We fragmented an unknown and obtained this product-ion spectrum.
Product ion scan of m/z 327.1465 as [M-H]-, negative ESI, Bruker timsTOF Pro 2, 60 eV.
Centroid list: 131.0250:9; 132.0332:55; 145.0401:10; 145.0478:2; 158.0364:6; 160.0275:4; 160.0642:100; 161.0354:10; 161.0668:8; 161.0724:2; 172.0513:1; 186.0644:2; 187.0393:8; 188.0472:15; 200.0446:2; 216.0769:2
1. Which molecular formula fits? C17H20N4O3
2. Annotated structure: CCn1c(=O)[nH]c2ccc(C(=O)N3CC(N4CCCC4=O)C3)cc21
